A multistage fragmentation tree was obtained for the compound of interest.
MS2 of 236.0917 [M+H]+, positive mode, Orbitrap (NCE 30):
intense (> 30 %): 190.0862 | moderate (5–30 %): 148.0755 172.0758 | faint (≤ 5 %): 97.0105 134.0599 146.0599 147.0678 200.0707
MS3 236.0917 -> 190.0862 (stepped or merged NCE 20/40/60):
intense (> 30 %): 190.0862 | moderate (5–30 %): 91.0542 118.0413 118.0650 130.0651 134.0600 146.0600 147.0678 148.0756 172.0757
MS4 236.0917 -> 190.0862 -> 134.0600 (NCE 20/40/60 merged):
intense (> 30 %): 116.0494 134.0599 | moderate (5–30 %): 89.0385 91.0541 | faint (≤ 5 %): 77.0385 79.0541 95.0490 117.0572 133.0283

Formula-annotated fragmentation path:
C12H14NO4+ -(CH2O2)-> C11H12NO2+ -(C3H4O)-> C8H8NO+
What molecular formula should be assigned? C12H13NO4
SMILES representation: CC(O)(CN1Cc2ccccc2C1=O)C(=O)O
